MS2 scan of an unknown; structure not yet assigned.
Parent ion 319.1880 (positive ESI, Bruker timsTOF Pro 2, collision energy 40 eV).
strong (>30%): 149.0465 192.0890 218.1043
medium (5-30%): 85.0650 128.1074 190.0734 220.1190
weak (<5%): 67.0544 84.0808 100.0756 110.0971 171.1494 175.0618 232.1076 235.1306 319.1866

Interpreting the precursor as [M+H]+ gives M = 319.1880 - 1.0073, i.e. 318.1807 Da.
Mass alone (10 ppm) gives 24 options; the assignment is C15H22N6O2, error +0.9 ppm, RDBE 8.
Major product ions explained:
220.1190 C10H14N5O+, loss of C5H9NO
218.1043 C10H12N5O+, loss of C5H11NO
192.0890 C8H10N5O+, loss of C7H13NO
190.0734 C8H8N5O+, loss of C7H15NO
149.0465 C6H5N4O+, loss of C9H18N2O
128.1074 C7H14NO+, loss of C8H9N5O
85.0650 C5H9O+, loss of C10H14N6O
ID: Cn1ncc2c(=O)[nH]c(N3CCN(CC4CCCO4)CC3)nc21  FORMULA: C15H22N6O2
